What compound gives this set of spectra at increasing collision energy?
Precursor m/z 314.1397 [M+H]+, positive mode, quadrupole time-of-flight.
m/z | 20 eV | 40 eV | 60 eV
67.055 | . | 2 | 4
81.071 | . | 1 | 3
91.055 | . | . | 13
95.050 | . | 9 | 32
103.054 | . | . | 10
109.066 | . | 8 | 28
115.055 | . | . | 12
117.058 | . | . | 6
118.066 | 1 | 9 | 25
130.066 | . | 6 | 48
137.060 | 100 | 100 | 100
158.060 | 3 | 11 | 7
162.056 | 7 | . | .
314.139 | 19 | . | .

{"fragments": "158.060 C10H8NO+; 137.060 C8H9O2+; 130.066 C9H8N+; 118.066 C8H8N+; 115.055 C9H7+; 109.066 C7H9O+; 103.054 C8H7+; 95.050 C6H7O+", "formula": "C18H19NO4", "smiles": "Cc1oc(C)c(C(=O)N2CC(CC(=O)O)c3ccccc32)c1C"}
